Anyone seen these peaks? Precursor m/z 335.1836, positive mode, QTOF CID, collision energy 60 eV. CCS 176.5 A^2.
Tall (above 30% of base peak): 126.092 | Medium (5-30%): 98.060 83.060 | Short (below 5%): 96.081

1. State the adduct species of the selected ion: [M+H]+
2. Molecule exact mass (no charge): 334.1753
3. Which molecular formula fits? C15H22N6O3
4. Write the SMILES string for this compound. CCN1CCOC(CNC(=O)c2nonc2C)C1c1nccn1C
